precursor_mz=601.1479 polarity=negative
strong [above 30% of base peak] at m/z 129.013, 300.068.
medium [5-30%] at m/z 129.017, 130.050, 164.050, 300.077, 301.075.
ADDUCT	[2M-H]-
FORMULA	C13H13F2NO5
FRAGMENTS	130.050 C5H8NO3-
SMILES	O1CCN(C(=O)COc2ccc(F)cc2F)CC1C(=O)O
INSTRUMENT	Bruker timsTOF Pro 2
COLLISION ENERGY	40 eV
CCS	224.8
